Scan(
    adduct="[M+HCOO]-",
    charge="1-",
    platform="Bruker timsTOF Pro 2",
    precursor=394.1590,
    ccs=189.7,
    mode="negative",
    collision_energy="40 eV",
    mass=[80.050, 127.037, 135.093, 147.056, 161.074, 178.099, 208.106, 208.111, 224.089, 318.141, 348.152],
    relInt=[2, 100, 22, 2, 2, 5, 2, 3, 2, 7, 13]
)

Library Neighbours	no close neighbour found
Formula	C18H21F2N3O2
Fragments	348.152 C18H20F2N3O2-; 318.141 C17H18F2N3O-; 178.099 C9H12N3O-; 135.093 C8H11N2-; 127.037 C7H5F2-
Groups	amide; benzene ring; pyrazole; aryl fluoride
Smiles	Cc1c(C2OCCC2C(=O)NCCc2ccc(F)c(F)c2)cnn1C
